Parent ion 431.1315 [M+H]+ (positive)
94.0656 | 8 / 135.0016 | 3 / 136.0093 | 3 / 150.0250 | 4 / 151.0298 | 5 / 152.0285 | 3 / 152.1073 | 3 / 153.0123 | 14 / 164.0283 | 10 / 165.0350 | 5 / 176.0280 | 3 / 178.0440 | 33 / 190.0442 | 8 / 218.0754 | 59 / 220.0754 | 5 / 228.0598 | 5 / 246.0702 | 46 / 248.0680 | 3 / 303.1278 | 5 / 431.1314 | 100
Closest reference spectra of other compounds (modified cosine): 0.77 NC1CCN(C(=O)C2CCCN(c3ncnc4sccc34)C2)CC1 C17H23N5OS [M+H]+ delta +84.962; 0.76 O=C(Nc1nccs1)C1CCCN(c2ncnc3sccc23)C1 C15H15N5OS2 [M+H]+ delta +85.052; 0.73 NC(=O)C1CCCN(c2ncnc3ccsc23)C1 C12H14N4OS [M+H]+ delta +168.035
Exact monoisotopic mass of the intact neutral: 430.1230
What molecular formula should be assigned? C21H23ClN4O2S
Which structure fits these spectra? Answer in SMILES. CC(CNC(=O)C1CCCN(c2ncnc3sccc23)C1)Oc1ccc(Cl)cc1
MS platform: Bruker timsTOF Pro 2
Which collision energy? 20/40/60 eV combined
CCS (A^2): 190.6
